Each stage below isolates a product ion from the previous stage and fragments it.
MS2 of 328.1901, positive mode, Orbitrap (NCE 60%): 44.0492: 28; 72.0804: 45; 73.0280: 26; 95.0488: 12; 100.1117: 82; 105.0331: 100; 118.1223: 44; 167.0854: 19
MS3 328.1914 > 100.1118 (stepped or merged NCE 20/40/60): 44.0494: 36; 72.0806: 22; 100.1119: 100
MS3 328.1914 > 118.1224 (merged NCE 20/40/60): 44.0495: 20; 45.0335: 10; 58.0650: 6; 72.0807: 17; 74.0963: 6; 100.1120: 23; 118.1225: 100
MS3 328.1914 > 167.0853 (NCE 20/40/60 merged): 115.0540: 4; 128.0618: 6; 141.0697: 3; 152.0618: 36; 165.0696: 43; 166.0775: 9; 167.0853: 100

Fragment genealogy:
C20H26NO3+ -(C14H12O3)-> C6H14N+
C20H26NO3+ -(C14H10O2)-> C6H16NO+
C20H26NO3+ -(C7H15NO3)-> C13H11+
Adduct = [M+H]+
Formula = C20H25NO3
Class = Benzenoids > Benzene and substituted derivatives > Diphenylmethanes
Name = Benactyzine
Smiles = CCN(CC)CCOC(=O)C(O)(c1ccccc1)c1ccccc1
